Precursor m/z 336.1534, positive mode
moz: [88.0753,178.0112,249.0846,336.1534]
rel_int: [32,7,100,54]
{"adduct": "[M+H]+", "formula": "C14H20F3N3O3", "smiles": "Cc1noc(C(F)(F)F)c1C(=O)NCC(C)(C)N1CCOCC1", "instrument": "Orbitrap ID-X", "collision_energy": "NCE 20%"}
